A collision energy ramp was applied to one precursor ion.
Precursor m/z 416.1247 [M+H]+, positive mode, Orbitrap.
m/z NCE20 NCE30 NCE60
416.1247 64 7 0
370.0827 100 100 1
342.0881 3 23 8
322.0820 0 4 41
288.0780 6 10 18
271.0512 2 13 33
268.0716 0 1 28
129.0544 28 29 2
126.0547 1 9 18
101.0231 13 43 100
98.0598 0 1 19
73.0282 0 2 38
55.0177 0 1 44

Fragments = 370.0827 C16H15F3N3O2S+, 342.0881 C15H15F3N3OS+, 322.0820 C15H14F2N3OS+, 271.0512 C12H10F3N2S+, 126.0547 C6H8NO2+, 98.0598 C5H8NO+, 73.0282 C3H5O2+, 55.0177 C3H3O+
Formula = C18H20F3N3O3S
Smiles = CCOC(=O)CCC(=O)N1CCN(c2nc3c(C(F)(F)F)cccc3s2)CC1
